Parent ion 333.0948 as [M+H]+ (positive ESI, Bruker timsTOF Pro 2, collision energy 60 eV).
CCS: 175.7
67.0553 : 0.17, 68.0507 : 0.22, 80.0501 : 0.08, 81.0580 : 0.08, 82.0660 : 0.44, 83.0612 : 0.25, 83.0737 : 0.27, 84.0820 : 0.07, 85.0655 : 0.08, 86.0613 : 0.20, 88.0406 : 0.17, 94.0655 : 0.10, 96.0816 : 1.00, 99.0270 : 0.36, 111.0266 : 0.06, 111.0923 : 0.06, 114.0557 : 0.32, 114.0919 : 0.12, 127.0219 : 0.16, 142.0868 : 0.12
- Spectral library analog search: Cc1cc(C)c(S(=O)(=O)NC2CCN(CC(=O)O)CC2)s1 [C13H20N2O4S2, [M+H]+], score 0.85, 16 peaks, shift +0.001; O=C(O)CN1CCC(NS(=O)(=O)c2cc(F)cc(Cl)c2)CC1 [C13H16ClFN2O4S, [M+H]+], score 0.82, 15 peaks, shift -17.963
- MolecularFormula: C13H20N2O4S2
- Precursor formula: C13H21N2O4S2+
- For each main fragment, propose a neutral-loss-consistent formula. 99.0270 C5H7S+, 96.0816 C6H10N+, 82.0660 C5H8N+
- Unsaturation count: 5
- Candidate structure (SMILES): Cc1cc(S(=O)(=O)NC2CCN(CC(=O)O)CC2)sc1C
